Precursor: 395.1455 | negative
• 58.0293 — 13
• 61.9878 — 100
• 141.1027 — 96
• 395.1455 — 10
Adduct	[M-H]-
Candidate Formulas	C17H19F3N6O2 (+1.6 ppm), C17H22F2N6OS (-4.1 ppm), C15H29F4O3PS (+4.2 ppm), C14H26ClFN6O2S (+4.4 ppm); 66 CHNOPSFCl formulas within 5 ppm
Formula	C17H19F3N6O2
Fragments	141.1027 C7H13N2O-; 58.0293 C2H4NO-
Groups	amide, urea, pyridine, piperazine, pyrazole, trifluoromethyl
Smiles	CC(=O)N1CCN(C(=O)Nc2ccn(-c3ncccc3C(F)(F)F)n2)C(C)C1
Name	4-acetyl-2-methyl-N-{1-[3-(trifluoromethyl)pyridin-2-yl]-1H-pyrazol-3-yl}piperazine-1-carboxamide
Instrument	Orbitrap ID-X
Collision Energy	NCE 30%
